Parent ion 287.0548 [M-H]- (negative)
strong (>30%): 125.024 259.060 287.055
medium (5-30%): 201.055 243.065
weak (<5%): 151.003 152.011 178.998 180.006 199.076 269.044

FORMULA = C15H12O6
INSTRUMENT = Orbitrap ID-X
COLLISION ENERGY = 20% (normalized)
